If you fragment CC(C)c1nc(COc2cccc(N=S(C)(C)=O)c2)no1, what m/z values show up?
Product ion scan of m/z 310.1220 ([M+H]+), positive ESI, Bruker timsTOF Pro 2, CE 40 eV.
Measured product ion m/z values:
174.1042 242
163.0742 200
162.0666 235
147.0555 999 C8H7N2O+
135.0555 264
119.0605 756
110.0606 363 C6H8NO+
109.0525 274 C6H7NO+
95.0609 271 C5H7N2+
94.0656 238
92.0499 800
80.0499 285
CCS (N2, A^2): 174.1
